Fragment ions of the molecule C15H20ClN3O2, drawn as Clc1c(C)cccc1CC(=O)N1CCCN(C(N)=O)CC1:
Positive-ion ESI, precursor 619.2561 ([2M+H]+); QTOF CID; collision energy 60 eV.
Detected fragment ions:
small peaks (up to 5%): [99.0564 [C4H7N2O+],99.0916 [C5H11N2+],144.1139 [C6H14N3O+],224.0849 [C12H15ClNO+]]
mid-size peaks (5 to 30%): [267.1267 [C14H20ClN2O+],293.1056 [C15H18ClN2O2+]]
big peaks (over 30%): [101.1080 [C5H13N2+],127.0869 [C6H11N2O+],139.0314 [C8H8Cl+]]
CCS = 230.8
